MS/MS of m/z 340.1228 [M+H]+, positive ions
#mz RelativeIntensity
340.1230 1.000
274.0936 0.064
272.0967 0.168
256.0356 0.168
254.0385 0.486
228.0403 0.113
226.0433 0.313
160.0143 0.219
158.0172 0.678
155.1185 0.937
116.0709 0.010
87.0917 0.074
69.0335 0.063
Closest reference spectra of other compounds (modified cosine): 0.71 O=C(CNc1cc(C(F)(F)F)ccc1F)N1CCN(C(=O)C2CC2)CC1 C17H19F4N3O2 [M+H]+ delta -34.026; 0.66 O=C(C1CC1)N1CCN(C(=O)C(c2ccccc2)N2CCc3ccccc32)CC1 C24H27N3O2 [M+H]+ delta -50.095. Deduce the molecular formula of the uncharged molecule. C16H19ClFN3O2. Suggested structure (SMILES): O=C(CNc1c(F)cccc1Cl)N1CCN(C(=O)C2CC2)CC1. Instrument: Bruker timsTOF Pro 2. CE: 20 eV. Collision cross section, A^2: 170.3.
